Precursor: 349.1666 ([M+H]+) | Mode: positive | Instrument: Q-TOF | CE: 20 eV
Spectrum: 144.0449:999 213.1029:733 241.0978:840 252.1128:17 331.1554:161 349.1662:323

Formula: C20H20N4O2
Smiles: Cc1cccc(NC(=O)C2CCCN2C(=O)c2cccc3[nH]ccc23)n1
